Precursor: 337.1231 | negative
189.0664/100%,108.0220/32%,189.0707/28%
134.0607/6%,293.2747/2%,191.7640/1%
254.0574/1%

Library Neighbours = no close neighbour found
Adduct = [M-H]-
Formula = C16H22N2O4S
Fragments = 189.0664 C10H9N2O2-; 134.0607 C8H8NO-
Groups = amide, sulfone, benzene ring
Smiles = CNC(=O)c1ccc(CNC(=O)C(C)(C)S(=O)(=O)C2CC2)cc1
Instrument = Bruker timsTOF Pro 2
Collision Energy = 20 eV
Ccs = 199.5
